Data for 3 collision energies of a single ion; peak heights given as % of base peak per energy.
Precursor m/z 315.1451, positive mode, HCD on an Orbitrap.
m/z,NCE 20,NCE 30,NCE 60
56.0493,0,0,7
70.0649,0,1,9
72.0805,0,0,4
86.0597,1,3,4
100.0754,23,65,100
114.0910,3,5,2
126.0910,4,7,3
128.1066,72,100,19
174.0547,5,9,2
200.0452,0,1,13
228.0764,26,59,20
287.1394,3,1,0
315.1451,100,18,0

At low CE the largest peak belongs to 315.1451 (C16H19N4O3+); by high CE, 100.0754 (C5H10NO+) is largest.
adduct: [M+H]+
formula: C16H18N4O3
class: Coumarins and derivatives
smiles: O=c1oc2ccccc2c2c1nnn2CCCN1CCOCC1
